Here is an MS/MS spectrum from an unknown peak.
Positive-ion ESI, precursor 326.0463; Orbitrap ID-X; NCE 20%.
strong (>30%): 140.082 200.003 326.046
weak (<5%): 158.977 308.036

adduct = [M+H]+
neutral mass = 325.0385
formula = C14H13Cl2N3O2
smiles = COc1cnc(N(C)C(=O)Cc2c(Cl)cccc2Cl)nc1
